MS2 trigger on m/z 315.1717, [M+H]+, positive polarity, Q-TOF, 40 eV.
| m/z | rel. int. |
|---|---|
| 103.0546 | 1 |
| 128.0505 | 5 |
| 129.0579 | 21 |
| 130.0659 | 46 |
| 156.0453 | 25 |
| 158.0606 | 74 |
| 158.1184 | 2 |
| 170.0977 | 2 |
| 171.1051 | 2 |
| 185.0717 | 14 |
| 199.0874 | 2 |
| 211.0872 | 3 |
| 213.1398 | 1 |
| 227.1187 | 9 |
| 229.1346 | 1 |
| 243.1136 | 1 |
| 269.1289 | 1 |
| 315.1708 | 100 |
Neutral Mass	314.1630
Precursor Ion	C18H23N2O3+
Fragments	227.1187 C14H15N2O+, 211.0872 C13H11N2O+, 185.0717 C11H9N2O+, 158.0606 C10H8NO+, 156.0453 C10H6NO+, 130.0659 C9H8N+, 129.0579 C9H7N+, 128.0505 C9H6N+
Neutral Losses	C4H8O2 (C4H8O2) to 227.1187
Formula	C18H22N2O3
Rdbe	9
Groups	amide; methoxy; benzene ring; pyridine; morpholine
Smiles	COCC1CN(C(=O)c2ccc3ncccc3c2)CC(C)(C)O1
